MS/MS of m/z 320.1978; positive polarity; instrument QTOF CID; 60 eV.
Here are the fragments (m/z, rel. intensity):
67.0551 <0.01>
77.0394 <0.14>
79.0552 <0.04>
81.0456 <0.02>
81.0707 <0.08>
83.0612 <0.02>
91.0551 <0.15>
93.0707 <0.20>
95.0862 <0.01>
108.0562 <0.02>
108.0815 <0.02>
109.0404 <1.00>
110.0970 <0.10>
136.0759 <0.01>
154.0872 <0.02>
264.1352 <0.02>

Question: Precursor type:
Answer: [M+H]+
Question: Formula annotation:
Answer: C17H25N3O3
Question: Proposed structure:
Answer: C1N(C(=O)c2ccnn2C)CC2CCCC12C(=O)OC(C)(C)C
